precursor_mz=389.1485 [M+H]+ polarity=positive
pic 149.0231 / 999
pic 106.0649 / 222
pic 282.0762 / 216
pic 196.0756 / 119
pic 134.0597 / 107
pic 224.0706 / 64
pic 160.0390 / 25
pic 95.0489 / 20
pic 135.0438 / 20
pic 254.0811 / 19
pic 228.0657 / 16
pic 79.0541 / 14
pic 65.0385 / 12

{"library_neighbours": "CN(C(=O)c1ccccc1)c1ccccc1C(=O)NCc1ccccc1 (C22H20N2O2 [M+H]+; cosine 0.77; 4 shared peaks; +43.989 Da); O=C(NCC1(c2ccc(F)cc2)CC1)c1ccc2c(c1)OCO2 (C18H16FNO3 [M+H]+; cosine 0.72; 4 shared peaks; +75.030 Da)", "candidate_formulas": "C13H22Cl2N10 (+1.6 ppm), C23H20N2O4 (-2.8 ppm), C23H26ClFS (-4.0 ppm); 63 CHNOPSFCl formulas within 5 ppm", "formula": "C23H20N2O4", "fragments": "282.0762 C16H12NO4+, 149.0231 C8H5O3+, 106.0649 C7H8N+", "groups": "amide, benzene ring", "smiles": "Cc1ccc(C(=O)N(C)c2ccccc2)cc1NC(=O)c1ccc2c(c1)OCO2", "instrument": "Orbitrap ID-X", "collision_energy": "NCE 60"}
